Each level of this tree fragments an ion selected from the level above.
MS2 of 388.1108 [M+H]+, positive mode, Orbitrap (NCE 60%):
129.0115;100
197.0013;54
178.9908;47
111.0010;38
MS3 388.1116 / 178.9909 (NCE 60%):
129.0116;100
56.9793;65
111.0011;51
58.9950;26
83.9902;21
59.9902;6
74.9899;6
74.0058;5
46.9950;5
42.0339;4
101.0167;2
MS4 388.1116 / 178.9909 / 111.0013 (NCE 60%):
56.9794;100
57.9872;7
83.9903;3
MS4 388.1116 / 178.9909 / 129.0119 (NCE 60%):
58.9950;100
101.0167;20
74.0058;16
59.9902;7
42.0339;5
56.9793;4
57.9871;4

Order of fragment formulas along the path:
C22H18N3O2S+, minus C15H15N gives C7H3N2O2S+
Formula	C22H17N3O2S
Smiles	O=C(c1cnc2sccn2c1=O)N1Cc2ccccc2C(c2ccccc2)C1
